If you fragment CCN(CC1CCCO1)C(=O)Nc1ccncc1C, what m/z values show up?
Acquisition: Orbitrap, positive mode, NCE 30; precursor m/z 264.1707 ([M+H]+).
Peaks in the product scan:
strong (>30%): 130.1226 [C7H16NO+] 135.0552 [C7H7N2O+]
medium (5-30%): 85.0647 [C5H9O+] 128.1070 [C7H14NO+] 156.1019 [C8H14NO2+]
weak (<5%): 83.0491 [C5H7O+] 110.0600 [C6H8NO+] 264.1710 [C14H22N3O2+]
